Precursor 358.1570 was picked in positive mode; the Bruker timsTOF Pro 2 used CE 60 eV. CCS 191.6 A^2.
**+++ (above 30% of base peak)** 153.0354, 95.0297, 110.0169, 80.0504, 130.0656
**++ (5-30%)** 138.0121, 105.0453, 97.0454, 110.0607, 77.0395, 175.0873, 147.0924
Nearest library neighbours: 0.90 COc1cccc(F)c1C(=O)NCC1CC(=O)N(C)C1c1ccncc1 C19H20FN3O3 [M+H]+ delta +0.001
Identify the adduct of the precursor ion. [M+H]+
Molecular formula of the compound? C19H20FN3O3
Substructures: amide, lactam, methoxy, benzene ring, pyridine, aryl fluoride
Please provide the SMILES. c1cnccc1C1C(CNC(=O)c2cc(F)ccc2OC)CC(=O)N1C
